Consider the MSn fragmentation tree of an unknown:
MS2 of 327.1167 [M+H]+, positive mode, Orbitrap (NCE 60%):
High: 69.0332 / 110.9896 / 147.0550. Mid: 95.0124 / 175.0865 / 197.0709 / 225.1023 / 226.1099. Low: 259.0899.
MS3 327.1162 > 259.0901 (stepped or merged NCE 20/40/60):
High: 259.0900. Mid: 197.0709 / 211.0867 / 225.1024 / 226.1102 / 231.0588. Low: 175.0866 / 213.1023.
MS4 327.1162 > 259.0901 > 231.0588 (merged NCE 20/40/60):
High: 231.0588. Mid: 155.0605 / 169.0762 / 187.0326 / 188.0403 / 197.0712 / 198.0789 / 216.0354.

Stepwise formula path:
C18H19N2O2S+ -(C4H4O)-> C14H15N2OS+ -(C2H4)-> C12H11N2OS+
{"formula": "C18H18N2O2S", "smiles": "C1Cc2ccc(NC(=O)C3CC3)cc2N(C(=O)c2cccs2)C1"}
